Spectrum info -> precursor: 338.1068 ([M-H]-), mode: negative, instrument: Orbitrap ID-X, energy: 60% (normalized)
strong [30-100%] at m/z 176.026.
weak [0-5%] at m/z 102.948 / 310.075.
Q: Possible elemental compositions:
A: C11H20Cl2FN7 (-0.1 ppm), C19H18ClN3O (+0.7 ppm), C9H21N7O3S2 (-1.9 ppm), C8H21Cl2F2N7O (-3.5 ppm); 33 CHNOPSFCl formulas within 5 ppm
Q: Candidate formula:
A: C19H18ClN3O
Q: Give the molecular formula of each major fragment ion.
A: 310.075 C17H13ClN3O-
Q: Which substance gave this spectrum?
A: 4-(4-CHLOROPHENYL)-1-ETHYL-N-[(PYRIDIN-3-YL)METHYL]-1H-PYRROLE-2-CARBOXAMIDE
Q: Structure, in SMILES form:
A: CCn1cc(-c2ccc(Cl)cc2)cc1C(=O)NCc1cccnc1
